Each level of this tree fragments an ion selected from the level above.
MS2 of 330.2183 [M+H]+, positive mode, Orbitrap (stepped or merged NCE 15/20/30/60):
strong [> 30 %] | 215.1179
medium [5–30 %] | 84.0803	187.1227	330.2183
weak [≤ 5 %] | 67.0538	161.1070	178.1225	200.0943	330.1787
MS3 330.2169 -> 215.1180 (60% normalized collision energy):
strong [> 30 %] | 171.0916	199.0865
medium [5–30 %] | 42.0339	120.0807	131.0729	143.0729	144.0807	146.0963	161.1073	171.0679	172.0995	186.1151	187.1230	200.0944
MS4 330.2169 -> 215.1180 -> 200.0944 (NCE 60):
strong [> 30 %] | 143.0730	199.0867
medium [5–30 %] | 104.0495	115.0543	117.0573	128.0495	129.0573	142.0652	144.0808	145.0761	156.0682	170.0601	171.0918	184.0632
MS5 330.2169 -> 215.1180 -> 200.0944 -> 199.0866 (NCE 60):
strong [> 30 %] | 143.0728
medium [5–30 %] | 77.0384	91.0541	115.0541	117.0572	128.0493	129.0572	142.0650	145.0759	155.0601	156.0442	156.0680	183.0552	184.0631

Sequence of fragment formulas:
C19H28N3O2+ -(C6H13NO)-> C13H15N2O+ -(CH3)-> C12H12N2O+ -(H)-> C12H11N2O+
Q: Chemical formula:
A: C19H27N3O2
Q: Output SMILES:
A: Cc1[nH]c2ccc(N(C)C)cc2c(=O)c1CN1CC(C)OC(C)C1
